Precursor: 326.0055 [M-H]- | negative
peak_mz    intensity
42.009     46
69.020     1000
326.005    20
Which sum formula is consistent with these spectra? C11H11BrFN5O. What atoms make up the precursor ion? C11H10BrFN5O-. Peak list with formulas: 69.020 CHN4-. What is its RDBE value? 8. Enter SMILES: Cc1c(Br)cc(F)cc1C(=O)NCCn1ncnn1. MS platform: Orbitrap ID-X. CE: merged NCE 15/20/60.
